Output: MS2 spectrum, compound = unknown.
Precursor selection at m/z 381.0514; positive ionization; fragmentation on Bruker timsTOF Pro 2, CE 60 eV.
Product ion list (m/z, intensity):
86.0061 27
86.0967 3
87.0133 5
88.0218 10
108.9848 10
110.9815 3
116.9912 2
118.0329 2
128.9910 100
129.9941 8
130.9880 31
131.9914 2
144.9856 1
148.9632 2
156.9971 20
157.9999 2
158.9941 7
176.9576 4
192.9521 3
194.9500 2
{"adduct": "[M+H]+", "formula": "C14H18ClFN2O3S2", "smiles": "CC(C)N(C)C(=O)C1CSCN1S(=O)(=O)c1cc(F)ccc1Cl"}
